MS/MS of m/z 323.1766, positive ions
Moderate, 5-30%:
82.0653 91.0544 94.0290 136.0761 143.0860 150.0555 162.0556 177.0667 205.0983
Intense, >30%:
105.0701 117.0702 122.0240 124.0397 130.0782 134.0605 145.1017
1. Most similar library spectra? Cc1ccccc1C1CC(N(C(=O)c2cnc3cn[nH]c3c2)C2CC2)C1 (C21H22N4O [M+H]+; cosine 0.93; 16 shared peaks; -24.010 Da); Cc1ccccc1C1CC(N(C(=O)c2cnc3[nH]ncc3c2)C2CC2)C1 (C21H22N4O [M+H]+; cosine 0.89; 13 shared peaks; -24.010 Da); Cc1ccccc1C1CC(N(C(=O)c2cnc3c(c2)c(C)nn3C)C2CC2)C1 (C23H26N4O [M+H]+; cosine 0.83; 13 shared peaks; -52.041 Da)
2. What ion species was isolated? [M+H]+
3. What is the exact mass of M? 322.1681
4. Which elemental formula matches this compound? C20H22N2O2
5. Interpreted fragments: 145.1017 C11H13+, 124.0397 C6H6NO2+, 122.0240 C6H4NO2+
6. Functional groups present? amide, benzene ring, pyridine
7. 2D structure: Cc1ccccc1C1CC(N(C(=O)c2cncc(O)c2)C2CC2)C1
8. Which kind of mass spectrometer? Orbitrap ID-X
9. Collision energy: NCE 45%
